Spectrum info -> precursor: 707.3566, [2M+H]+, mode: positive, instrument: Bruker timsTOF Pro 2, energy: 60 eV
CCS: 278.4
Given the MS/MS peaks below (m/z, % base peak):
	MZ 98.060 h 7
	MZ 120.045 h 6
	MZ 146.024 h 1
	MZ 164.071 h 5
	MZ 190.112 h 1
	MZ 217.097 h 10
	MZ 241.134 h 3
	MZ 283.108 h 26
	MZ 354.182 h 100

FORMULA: C20H23N3O3
SMILES: O=C(Nc1ccc(C(=O)N2CCCC2)cc1)c1noc2c1CCCCC2
